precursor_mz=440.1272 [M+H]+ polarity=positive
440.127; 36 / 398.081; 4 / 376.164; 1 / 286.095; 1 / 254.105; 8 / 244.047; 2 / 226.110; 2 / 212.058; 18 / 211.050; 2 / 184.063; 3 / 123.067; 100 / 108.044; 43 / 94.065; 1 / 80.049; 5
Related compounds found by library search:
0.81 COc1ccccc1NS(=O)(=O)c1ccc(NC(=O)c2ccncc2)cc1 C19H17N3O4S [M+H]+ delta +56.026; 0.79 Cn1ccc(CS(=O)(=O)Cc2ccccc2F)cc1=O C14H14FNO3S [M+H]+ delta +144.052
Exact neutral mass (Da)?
439.1202
Which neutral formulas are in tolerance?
C22H21N3O5S (-0.6 ppm), C23H23ClN3O2P (-3.9 ppm), C14H28ClF2N3O4S2 (+4.9 ppm); 126 CHNOPSFCl formulas within 5 ppm
Neutral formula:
C22H21N3O5S
Losses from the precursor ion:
C3H6 (propene) to 398.081
Best-matching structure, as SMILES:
CCCN1C(=O)c2cc(S(=O)(=O)Nc3ccccc3OC)ccc2Oc2cccnc21
Which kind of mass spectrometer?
Orbitrap ID-X
CE:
merged NCE 20/30/60
